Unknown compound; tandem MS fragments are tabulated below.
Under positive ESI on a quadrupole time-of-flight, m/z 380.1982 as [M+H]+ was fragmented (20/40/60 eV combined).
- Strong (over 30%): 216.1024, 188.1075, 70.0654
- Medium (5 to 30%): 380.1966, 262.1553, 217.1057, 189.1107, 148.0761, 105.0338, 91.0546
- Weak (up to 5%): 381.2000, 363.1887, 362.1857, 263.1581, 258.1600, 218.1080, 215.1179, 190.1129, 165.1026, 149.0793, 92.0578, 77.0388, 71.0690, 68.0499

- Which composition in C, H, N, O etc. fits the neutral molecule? C22H25N3O3
- SMILES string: O=C(NCCNC(=O)C1CCCN1C(=O)Cc1ccccc1)c1ccccc1
